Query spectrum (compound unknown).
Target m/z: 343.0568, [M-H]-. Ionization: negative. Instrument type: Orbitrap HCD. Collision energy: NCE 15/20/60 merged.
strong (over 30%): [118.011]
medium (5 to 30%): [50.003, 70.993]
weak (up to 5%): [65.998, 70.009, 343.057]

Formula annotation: C14H14F2N2O4S. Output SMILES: O=S(=O)(NCc1cc(C(F)F)on1)c1ccc2c(c1)CCCO2.
